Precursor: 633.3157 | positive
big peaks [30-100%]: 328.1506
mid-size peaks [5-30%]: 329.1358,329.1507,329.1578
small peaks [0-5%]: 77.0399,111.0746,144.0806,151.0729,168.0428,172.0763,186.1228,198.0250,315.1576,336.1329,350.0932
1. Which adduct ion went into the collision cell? [2M+Na]+
2. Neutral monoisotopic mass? 305.1627
3. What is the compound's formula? C17H23NO4
4. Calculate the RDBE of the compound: 7
5. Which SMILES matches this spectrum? COc1ccc(CC(=O)N2CCOC3CCCC32)cc1OC
6. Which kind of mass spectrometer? Bruker timsTOF Pro 2
7. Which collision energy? 60 eV
8. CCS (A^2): 244.5
